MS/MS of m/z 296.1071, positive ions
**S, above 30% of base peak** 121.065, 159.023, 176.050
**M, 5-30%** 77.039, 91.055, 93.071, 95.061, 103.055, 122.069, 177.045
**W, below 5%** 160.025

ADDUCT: [M+H]+
FORMULA: C13H17N3O3S
SMILES: Cc1nc(S(=O)(=O)NC(C)c2cccc(O)c2)cn1C
INSTRUMENT: Bruker timsTOF Pro 2
COLLISION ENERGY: 20/40/60 eV combined
CCS: 162.5
